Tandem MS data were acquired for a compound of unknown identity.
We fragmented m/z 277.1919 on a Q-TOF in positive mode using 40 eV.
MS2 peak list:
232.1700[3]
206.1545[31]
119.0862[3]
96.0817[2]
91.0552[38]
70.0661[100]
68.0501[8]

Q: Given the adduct [M+H]+, what is the neutral mass? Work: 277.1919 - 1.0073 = 276.1846 Da.
10 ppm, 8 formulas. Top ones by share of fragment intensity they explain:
C9H24N8S +0.6 ppm, 76%
C13H25FN2O3 -1.1 ppm, 82%
C16H24N2O2 +3.1 ppm, 100%
C11H25ClN6 +6.2 ppm, 76%
C9H21FN8O +8.6 ppm, 98%
Candidate C16H24N2O2 preferred (+3.1 ppm, RDBE 6); candidates such as C9H21FN8O achieve the same coverage only with more heteroatom kinds.
My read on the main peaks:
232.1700 C15H22NO+, loss of formamide (or NH3 + CO) (CH3NO)
206.1545 C13H20NO+, loss of C3H5NO
91.0552 C7H7+, loss of C9H18N2O2; benzyl/tropylium
70.0661 C4H8N+, loss of C12H17NO2; pyrrolinium (proline/pyrrolidine immonium)
68.0501 C4H6N+, loss of C12H19NO2
Interpreted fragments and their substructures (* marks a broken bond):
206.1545 *N1CCC(OCCCc2ccccc2)C1
91.0552 *Cc1ccccc1
70.0661 *C1CCN(*)C1
68.0501 *C1CCN(*)C1
Structure: CC(N)C(=O)N1CCC(OCCCc2ccccc2)C1 (C16H24N2O2).
